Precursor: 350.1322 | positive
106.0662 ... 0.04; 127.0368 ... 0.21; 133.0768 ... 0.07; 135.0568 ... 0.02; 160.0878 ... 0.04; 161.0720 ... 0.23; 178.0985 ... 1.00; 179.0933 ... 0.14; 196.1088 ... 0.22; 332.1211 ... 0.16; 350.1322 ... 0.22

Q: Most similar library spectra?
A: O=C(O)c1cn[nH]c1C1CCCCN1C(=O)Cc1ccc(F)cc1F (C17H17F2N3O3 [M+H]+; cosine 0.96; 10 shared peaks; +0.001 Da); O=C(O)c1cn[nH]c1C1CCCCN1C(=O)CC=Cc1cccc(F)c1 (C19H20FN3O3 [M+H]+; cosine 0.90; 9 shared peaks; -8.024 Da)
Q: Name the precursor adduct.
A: [M+H]+
Q: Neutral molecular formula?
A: C17H17F2N3O3
Q: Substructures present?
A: carboxylic acid; amide; benzene ring; piperidine; pyrazole; aryl fluoride
Q: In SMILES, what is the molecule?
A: O=C(O)c1cn[nH]c1C1CCCCN1C(=O)Cc1cccc(F)c1F
Q: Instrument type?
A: Bruker timsTOF Pro 2
Q: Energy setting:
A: stepped 20/40/60 eV
Q: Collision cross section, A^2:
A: 173.4
